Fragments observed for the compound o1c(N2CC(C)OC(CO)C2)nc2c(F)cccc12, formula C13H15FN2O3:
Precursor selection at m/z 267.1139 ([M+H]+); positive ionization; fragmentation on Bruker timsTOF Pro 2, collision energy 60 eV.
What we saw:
Product m/z | 83.0289 | 95.0291 | 106.0287 | 108.0248 | 109.0324 | 111.0244 | 137.0275 | 138.0350 | 151.0432 | 152.0379 | 153.0464 | 165.0468
I | 100 | 38 | 30 | 35 | 47 | 35 | 35 | 37 | 35 | 50 | 73 | 72
ion | - | - | - | C6H3FN+ | C6H4FN+ | - | C7H4FNO+ | C7H5FNO+ | - | C7H5FN2O+ | C7H6FN2O+ | C8H6FN2O+
Ion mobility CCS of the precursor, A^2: 157.4
